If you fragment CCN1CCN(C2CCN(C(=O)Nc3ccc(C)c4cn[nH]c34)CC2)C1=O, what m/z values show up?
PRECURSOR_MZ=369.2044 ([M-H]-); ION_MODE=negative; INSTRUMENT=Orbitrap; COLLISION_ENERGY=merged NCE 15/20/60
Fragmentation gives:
323.125:9 172.051:100[C9H6N3O-] 171.043:9 157.028:3 145.040:2[C8H5N2O-] 136.087:2[C7H10N3-] 117.045:2[C7H5N2-] 41.998:4[CNO-]
